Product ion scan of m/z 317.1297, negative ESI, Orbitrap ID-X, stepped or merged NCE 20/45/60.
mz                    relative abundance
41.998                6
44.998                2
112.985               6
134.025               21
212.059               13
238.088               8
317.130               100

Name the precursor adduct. [M-H]-. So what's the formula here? C20H18N2O2. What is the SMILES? Cc1ccc(Oc2ccc(NC(=O)c3ccncc3)cc2)cc1C.
